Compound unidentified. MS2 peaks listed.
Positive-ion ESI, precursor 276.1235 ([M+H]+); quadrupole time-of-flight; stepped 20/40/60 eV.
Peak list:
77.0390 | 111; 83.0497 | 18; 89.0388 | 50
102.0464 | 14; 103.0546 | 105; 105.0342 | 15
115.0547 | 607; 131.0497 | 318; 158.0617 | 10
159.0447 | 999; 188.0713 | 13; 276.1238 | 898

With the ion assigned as [M+H]+, the free molecule has mass 276.1235 - 1.0073 = 275.1162.
18 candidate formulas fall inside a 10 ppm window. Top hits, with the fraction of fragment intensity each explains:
C15H17NO4 +1.7 ppm, 100%
C9H18N5O3P +5.4 ppm, 59%
C8H14FN7O3 +7.3 ppm, 100%
C13H14FN5O -7.3 ppm, 55%
Fragment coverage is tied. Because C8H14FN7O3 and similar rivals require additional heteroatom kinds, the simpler C15H17NO4 is chosen (+1.7 ppm; RDBE 8).
Diagnostic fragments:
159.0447 C10H7O2+, loss of C5H11NO2
131.0497 C9H7O+, loss of C6H11NO3
115.0547 C9H7+, loss of C6H11NO4
103.0546 C8H7+, loss of C7H11NO4
89.0388 C7H5+, loss of C8H13NO4
77.0390 C6H5+, loss of C9H13NO4; phenyl
Structure: O=C(NCC1(CO)COC1)C1=Cc2ccccc2OC1 (C15H17NO4).
